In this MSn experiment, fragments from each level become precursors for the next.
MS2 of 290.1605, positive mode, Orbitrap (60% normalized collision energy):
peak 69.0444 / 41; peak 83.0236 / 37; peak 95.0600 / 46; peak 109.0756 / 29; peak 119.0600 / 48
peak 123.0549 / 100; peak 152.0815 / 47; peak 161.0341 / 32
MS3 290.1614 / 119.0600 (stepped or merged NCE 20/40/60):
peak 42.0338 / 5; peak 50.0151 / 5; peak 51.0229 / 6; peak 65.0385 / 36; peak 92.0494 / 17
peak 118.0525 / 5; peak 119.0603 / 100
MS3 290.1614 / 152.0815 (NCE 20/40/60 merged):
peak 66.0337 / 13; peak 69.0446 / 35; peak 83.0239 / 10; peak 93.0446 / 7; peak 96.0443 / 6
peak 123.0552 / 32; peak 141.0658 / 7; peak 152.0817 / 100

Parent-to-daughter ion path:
C14H20N5O2+, minus C7H13N3O2 gives C7H7N2+
C14H20N5O2+, minus C7H10N2O gives C7H10N3O+
ADDUCT	[M+H]+
FORMULA	C14H19N5O2
SMILES	COC1(c2ccnn2C)CN(c2nc(C)cc(OC)n2)C1
